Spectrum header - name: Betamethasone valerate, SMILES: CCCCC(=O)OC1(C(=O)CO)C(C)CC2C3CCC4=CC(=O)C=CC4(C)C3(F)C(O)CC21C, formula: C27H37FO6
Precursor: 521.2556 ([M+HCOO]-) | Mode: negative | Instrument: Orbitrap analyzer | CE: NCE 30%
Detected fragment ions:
Abundant: m/z 44.9977, 101.0602
Less abundant: m/z 353.1756, 373.1809
